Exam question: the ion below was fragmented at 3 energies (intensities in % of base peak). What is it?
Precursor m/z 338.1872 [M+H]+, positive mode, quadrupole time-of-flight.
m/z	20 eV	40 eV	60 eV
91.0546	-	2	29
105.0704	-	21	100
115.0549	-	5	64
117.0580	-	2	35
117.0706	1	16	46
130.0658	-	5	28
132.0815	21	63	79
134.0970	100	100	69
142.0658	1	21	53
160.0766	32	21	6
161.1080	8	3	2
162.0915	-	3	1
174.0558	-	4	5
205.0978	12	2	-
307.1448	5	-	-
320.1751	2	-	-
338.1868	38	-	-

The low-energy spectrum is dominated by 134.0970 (C9H12N+), the high-energy spectrum by 105.0704 (C8H9+).
Formula	C20H23N3O2
Smiles	CNC(=O)c1cccc(CCNC(=O)N2CCc3ccccc3C2)c1
